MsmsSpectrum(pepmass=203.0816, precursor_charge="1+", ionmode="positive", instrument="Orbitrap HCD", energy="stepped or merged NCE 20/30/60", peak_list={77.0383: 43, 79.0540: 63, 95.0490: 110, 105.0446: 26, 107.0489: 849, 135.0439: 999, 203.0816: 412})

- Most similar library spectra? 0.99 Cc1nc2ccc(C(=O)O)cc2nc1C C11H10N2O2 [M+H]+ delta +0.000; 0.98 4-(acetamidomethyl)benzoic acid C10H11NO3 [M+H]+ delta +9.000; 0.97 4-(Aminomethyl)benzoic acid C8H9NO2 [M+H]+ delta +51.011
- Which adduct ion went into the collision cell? [M+H]+
- Formulas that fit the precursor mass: C11H10N2O2 (+0.5 ppm), C8H14ClF3 (+3.5 ppm), C6H13F3N2S (-4.1 ppm), C6H11ClN6 (+4.7 ppm)
- what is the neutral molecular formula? C11H10N2O2
- Formula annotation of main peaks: 135.0439 C8H7O2+; 107.0489 C7H7O+; 95.0490 C6H7O+; 79.0540 C6H7+; 77.0383 C6H5+
- Loss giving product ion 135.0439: C3H4N2
- Molecular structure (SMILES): c1cncn1Cc1ccc(C(=O)O)cc1
